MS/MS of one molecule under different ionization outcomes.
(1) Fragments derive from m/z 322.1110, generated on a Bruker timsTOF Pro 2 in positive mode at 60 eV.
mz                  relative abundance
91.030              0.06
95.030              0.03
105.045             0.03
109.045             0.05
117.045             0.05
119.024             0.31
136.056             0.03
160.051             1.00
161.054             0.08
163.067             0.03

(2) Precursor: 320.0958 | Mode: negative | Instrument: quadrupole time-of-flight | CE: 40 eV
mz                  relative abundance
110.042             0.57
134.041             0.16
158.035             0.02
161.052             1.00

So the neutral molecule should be 321.1037 from 322.1110 as [M+H]+; 321.1031 from 320.0958 as [M-H]-.
FORMULA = C17H12FN5O
FRAGMENTS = from the [M+H]+ precursor, 160.051 C8H6N3O+; 109.045 C7H6F+
SMILES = O=C(Nc1ccc2nccn2c1)c1ccn(-c2ccc(F)cc2)n1
